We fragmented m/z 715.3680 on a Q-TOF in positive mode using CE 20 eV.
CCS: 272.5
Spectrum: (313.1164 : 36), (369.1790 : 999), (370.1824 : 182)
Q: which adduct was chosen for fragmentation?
[2M+Na]+
Which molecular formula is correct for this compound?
C19H26N2O4
What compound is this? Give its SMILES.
CC(C)(C)OC(=O)Nc1cccc2c1CCCN2C(=O)C1CCCO1
